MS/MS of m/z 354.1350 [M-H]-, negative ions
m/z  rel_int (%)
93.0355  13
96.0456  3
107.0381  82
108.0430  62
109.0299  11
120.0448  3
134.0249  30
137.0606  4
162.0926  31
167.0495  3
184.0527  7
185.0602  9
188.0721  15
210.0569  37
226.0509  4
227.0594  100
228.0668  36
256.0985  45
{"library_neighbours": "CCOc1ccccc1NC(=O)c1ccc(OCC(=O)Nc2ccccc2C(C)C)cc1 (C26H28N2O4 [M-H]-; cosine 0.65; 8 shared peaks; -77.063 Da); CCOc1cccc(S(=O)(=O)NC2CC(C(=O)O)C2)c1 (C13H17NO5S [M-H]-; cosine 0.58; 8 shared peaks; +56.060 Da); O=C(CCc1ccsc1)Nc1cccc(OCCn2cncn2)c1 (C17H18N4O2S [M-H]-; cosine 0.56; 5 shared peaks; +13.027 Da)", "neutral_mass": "355.1420", "formula": "C20H21NO5", "fragments": "256.0985 C15H14NO3-, 228.0668 C13H10NO3-, 227.0594 C13H9NO3-, 210.0569 C13H8NO2-, 188.0721 C11H10NO2-, 162.0926 C10H12NO-, 134.0249 C7H4NO2-, 107.0381 C6H5NO-", "groups": "carboxylic acid; amide; benzene ring; pyrrolidine", "smiles": "CCOc1ccccc1Oc1ccccc1C(=O)N1CCC(C(=O)O)C1", "instrument": "Bruker timsTOF Pro 2", "collision_energy": "40 eV", "ccs": "182.3"}
